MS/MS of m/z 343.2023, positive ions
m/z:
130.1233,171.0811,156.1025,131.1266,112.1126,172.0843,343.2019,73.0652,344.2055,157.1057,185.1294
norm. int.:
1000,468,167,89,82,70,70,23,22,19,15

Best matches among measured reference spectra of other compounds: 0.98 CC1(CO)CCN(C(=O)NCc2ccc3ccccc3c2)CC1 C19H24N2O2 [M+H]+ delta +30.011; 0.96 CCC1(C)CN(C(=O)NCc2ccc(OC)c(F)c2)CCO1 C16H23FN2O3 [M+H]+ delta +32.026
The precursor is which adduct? [M+H]+
neutral_monoisotopic_mass: 342.1943
What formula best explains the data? C20H26N2O3
Fragment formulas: 171.0811 C12H11O+; 156.1025 C8H14NO2+; 130.1233 C7H16NO+; 112.1126 C7H14N+
Molecular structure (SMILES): COc1ccc2cc(CNC(=O)N(CCCCO)C3CC3)ccc2c1
Instrument: Bruker timsTOF Pro 2
Which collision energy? 20 eV
Collision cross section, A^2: 188.9
